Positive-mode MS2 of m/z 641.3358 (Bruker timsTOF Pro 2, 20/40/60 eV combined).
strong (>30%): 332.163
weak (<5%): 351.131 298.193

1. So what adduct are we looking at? [2M+Na]+
2. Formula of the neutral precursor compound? C20H23NO2
3. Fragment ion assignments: 332.163 C20H23NNaO2+
